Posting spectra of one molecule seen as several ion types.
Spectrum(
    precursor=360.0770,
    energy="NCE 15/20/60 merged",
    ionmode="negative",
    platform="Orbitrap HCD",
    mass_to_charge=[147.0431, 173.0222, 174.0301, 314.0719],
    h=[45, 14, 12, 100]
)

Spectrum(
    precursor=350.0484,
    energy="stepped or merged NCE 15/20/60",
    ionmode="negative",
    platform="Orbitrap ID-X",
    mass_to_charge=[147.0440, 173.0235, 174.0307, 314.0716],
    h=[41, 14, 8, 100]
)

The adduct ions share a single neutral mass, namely 315.0788 from 360.0770 as [M+HCOO]-; 315.0790 from 350.0484 as [M+Cl]-.
{"formula": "C14H13N5O2S", "fragments": "from the [M+HCOO]- precursor, 314.0719 C14H12N5O2S-", "smiles": "COc1cc(NC(=O)Cc2cccs2)cc(-n2cnnn2)c1", "name": "N-[3-methoxy-5-(1H-tetraazol-1-yl)phenyl]-2-(2-thienyl)acetamide"}
